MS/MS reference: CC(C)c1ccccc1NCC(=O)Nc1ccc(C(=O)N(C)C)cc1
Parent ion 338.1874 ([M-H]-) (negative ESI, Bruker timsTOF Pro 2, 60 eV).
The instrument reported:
90.0354 -> I=0.04 = C6H4N-; 91.0434 -> I=0.78 = C6H5N-; 92.0507 -> I=0.08 = C6H6N-; 119.0376 -> I=0.62 = C7H5NO-; 120.0452 -> I=0.07 = C7H6NO-; 147.0565 -> I=0.29 = C8H7N2O-; 148.0642 -> I=0.73 = C8H8N2O-; 163.0880 -> I=1.00 = C9H11N2O-; 203.0824 -> I=0.05 = C11H11N2O2-
Ion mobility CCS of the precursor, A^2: 196.5
